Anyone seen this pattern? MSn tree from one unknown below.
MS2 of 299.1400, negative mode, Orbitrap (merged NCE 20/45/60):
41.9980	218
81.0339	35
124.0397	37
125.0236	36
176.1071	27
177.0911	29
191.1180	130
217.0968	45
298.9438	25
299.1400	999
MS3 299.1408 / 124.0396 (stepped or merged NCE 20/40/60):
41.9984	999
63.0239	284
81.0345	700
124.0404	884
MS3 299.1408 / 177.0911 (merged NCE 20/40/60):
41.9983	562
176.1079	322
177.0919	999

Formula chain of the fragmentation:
C17H19N2O3-, minus C11H13NO gives C6H6NO2-
Question: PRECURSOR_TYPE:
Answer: [M-H]-
Question: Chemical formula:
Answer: C17H20N2O3
Question: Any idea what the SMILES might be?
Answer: Cc1occc1C(=O)NNC(=O)c1ccc(C(C)(C)C)cc1
